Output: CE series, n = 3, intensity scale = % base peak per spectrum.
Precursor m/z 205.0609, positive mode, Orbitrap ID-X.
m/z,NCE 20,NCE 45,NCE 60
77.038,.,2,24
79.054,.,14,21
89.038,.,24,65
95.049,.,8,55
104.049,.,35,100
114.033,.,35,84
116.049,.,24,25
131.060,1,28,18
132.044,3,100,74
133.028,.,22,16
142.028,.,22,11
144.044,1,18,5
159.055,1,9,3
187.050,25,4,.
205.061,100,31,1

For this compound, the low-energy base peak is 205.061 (C10H9N2O3+) and the high-energy base peak is 104.049 (C7H6N+).
Q: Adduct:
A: [M+H]+
Q: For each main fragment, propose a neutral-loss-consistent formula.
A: 187.050 C10H7N2O2+; 144.044 C9H6NO+; 142.028 C9H4NO+; 132.044 C8H6NO+; 131.060 C8H7N2+; 116.049 C8H6N+; 114.033 C8H4N+; 104.049 C7H6N+
Q: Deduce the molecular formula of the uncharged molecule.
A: C10H8N2O3
Q: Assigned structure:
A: O=C(O)C1=NNC(=O)C1c1ccccc1
